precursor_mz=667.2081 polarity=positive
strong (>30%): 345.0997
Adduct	[2M+Na]+
Formula	C14H18N4O3S
Instrument	Bruker timsTOF Pro 2
Collision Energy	20 eV
Ccs	249.3
